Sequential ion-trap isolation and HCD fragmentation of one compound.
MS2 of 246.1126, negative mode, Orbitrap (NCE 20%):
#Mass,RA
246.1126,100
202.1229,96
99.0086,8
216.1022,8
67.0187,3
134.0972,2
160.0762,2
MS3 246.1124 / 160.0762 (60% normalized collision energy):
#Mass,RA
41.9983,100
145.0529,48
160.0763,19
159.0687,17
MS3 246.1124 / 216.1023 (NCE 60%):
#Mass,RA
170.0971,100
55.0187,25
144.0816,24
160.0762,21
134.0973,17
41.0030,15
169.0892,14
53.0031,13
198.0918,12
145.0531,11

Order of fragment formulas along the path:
C14H16NO3-, minus C4H6O2 gives C10H10NO-
C14H16NO3-, minus CH2O gives C13H14NO2-
Question: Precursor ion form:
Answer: [M-H]-
Question: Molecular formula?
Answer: C14H17NO3
Question: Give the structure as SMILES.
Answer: Cc1cc(C)c(N2CC(C(=O)O)CC2=O)c(C)c1
